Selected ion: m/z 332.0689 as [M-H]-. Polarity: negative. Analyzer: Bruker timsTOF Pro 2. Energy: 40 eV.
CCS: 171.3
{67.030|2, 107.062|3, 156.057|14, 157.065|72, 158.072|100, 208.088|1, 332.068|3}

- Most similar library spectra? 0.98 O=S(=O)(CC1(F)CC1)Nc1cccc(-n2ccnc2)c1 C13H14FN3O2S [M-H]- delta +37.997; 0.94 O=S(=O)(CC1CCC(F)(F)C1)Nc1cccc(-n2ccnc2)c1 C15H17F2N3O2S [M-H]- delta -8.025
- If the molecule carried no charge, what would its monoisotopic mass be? 333.0759
- Which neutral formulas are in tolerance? C13H14F3N3O2S (+0.9 ppm), C13H17FNO6P (-4.7 ppm), C9H14F3N3O7 (-6.6 ppm); 81 CHNOPSFCl formulas within 10 ppm
- Give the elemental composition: C13H14F3N3O2S
- Annotated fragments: 158.072 C9H8N3-, 156.057 C9H6N3-
- Deduced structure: O=S(=O)(CCCC(F)(F)F)Nc1cccc(-n2ccnc2)c1
